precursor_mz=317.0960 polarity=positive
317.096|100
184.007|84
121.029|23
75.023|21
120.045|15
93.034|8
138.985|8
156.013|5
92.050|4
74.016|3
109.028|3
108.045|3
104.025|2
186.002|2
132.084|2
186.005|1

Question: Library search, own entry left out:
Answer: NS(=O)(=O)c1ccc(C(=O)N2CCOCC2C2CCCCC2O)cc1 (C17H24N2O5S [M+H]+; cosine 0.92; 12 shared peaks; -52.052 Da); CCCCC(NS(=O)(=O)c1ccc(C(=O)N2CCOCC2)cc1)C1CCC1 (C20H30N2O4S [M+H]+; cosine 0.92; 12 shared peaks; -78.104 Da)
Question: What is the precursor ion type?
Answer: [M+H]+
Question: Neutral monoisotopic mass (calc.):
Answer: 316.0882
Question: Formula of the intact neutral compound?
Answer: C16H16N2O3S
Question: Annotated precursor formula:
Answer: C16H17N2O3S+
Question: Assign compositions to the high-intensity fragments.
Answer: 184.007 C7H6NO3S+; 120.045 C7H6NO+; 75.023 C6H3+
Question: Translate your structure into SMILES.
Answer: CC1CN(C(=O)c2ccc(S(N)(=O)=O)cc2)c2ccccc21
Question: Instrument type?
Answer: Bruker timsTOF Pro 2
Question: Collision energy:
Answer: 20/40/60 eV combined
Question: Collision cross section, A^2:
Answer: 176.7
